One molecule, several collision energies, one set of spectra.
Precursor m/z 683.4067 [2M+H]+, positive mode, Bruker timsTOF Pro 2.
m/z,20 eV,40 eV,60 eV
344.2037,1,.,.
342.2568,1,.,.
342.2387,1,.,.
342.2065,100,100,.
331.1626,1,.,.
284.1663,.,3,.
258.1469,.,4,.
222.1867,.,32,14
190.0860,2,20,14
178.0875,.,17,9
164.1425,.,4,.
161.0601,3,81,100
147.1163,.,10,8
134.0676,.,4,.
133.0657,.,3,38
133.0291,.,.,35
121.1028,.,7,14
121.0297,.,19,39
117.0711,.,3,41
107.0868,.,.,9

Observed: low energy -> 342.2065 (C21H28NO3+) base peak; high energy -> 161.0601 (C10H9O2+) base peak.
- Which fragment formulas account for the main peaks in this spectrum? 342.2065 C21H28NO3+, 190.0860 C11H12NO2+, 178.0875 C10H12NO2+, 161.0601 C10H9O2+, 133.0657 C9H9O+, 133.0291 C8H5O2+, 121.1028 C9H13+, 121.0297 C7H5O2+
- Formula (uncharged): C21H27NO3
- Report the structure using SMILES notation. O=C(c1ccccc1OC1CC1)N1CC2(CCC2)C1C1CCOCC1
